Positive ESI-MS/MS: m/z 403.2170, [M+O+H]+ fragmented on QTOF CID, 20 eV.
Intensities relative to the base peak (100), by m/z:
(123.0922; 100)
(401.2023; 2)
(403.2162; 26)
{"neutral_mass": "386.2140", "formula": "C21H30N4OS", "fragments": "123.0922 C7H11N2+", "smiles": "CCc1nn(C)cc1CN1CCC2(CC1)CC2N(Cc1ccsc1)C(C)=O"}
